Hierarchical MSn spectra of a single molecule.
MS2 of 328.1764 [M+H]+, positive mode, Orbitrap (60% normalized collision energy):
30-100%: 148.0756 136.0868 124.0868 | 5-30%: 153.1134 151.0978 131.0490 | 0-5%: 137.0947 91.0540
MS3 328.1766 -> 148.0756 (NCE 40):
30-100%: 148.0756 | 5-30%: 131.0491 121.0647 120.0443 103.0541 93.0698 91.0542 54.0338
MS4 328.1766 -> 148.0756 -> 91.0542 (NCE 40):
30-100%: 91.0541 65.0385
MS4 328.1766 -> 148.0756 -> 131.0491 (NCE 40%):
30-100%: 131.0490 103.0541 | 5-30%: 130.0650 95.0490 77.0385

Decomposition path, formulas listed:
C17H22N5O2+ -(C8H12N4O)-> C9H10NO+ -(C2H3NO)-> C7H7+
C17H22N5O2+ -(C8H12N4O)-> C9H10NO+ -(H3N)-> C9H7O+
Q: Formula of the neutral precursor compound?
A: C17H21N5O2
Q: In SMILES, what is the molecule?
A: n1nc2n(c1CNC(=O)C1NCCOc3ccccc31)CCCC2
